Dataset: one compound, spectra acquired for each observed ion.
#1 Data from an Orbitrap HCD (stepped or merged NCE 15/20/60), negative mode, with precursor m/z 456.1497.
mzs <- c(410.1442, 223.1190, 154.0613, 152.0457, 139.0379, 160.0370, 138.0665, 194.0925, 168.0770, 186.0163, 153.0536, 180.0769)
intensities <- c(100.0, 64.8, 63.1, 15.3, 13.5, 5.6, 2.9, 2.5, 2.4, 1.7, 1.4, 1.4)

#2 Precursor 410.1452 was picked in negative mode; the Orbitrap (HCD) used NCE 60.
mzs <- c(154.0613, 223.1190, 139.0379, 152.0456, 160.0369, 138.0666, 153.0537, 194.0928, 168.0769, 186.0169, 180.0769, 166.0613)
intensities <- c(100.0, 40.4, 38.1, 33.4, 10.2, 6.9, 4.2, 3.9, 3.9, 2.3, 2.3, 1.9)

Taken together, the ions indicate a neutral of 411.1515 from 456.1497 as [M+HCOO]-; 411.1525 from 410.1452 as [M-H]-.
1. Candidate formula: C18H20F3N5O3
2. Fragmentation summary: from the [M-H]- precursor, 223.1190 C10H15N4O2-, 194.0928 C9H12N3O2-
3. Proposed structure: COc1cc(N2CCN(C(=O)Nc3cccc(C(F)(F)F)c3)CC2)nc(OC)n1
